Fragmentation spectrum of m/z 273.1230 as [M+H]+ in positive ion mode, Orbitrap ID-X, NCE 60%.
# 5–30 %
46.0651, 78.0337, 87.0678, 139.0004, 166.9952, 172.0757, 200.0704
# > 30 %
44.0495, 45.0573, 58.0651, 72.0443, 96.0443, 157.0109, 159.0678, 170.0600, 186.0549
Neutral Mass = 272.1161
Precursor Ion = C15H17N2O3+
Fragments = 186.0549 C11H8NO2+; 159.0678 C10H9NO+; 96.0443 C5H6NO+; 58.0651 C3H8N+; 44.0495 C2H6N+
Formula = C15H16N2O3
Rdbe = 9
Smiles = CN(C)C(=O)COc1ccc(Oc2ccccn2)cc1
